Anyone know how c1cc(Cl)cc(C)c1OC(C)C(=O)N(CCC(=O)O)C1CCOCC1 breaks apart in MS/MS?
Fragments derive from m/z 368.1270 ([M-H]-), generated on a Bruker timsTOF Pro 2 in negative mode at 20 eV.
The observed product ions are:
141.011 999
296.107 422
368.128 244
224.085 65
CCS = 190.6
